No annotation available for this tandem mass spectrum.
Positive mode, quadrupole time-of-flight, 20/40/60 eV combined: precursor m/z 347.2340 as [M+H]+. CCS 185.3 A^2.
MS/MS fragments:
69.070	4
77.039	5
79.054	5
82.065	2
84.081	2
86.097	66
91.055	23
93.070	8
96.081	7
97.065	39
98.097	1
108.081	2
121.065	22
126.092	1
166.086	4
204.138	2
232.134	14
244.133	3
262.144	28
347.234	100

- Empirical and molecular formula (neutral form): C20H30N2O3
- SMILES: Cc1ccc(OCC(=O)NCC2(N3CCCCC3)CCOCC2)cc1
